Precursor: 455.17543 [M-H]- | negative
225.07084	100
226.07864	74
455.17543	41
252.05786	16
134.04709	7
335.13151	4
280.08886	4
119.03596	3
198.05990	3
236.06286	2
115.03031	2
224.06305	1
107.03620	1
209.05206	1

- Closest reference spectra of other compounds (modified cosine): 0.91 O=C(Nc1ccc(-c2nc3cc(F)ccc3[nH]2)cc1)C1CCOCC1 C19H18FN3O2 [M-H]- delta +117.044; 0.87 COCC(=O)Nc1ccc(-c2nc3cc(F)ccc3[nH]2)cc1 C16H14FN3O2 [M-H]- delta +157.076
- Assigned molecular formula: C24H21FN8O
- Ion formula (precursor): C24H20FN8O-
- Write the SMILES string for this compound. O=C(Nc1ccc2nc(-c3cccc(F)c3)[nH]c2c1)C1CCN(c2ccc3nncn3n2)CC1
- MS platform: Orbitrap ID-X, MSn scans merged into one pseudo-MS2
- Which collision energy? NCE 20/40/60 merged
